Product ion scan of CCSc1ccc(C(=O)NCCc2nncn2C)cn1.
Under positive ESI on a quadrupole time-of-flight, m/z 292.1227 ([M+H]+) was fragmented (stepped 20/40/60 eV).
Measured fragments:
Ion m/z | Intensity | Annotation
----- | ----- | -----
77.039 | 0.03 | 
82.995 | 0.09 | 
104.050 | 0.04 | 
105.057 | 0.09 | 
110.006 | 0.33 | C5H4NS+
110.072 | 1.00 | C5H8N3+
138.001 | 0.27 | C6H4NOS+
138.038 | 0.03 | C7H8NS+
166.033 | 0.72 | C8H8NOS+
168.029 | 0.04 | 
274.113 | 0.09 | C13H16N5S+
292.123 | 0.42 | C13H18N5OS+
CCS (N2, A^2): 173.9
